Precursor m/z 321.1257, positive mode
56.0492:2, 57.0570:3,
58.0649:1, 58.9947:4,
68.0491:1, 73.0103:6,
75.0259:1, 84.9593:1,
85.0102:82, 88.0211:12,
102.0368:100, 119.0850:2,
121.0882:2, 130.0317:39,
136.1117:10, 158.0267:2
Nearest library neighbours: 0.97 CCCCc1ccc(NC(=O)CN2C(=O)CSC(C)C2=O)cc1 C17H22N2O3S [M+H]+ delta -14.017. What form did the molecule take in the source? [M+H]+. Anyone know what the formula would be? C16H20N2O3S. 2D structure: c1(C)cc(C)cc(C)c1NC(=O)CN1C(=O)CSC(C)C1=O. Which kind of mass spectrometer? Orbitrap ID-X. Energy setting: NCE 60.
